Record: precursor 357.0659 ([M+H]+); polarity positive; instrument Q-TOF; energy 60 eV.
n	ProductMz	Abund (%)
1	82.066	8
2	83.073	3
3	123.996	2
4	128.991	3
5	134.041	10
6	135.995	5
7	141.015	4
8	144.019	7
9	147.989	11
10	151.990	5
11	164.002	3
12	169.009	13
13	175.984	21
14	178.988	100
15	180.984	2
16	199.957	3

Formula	C13H16ClF3N2O2S
Rdbe	5
Groups	secondary amine; sulfonamide; benzene ring; piperidine; trifluoromethyl; aryl chloride
Name	1-[2-chloro-6-(trifluoromethyl)benzenesulfonyl]-N-methylpiperidin-4-amine
Smiles	O=S(=O)(c1c(Cl)cccc1C(F)(F)F)N1CCC(NC)CC1
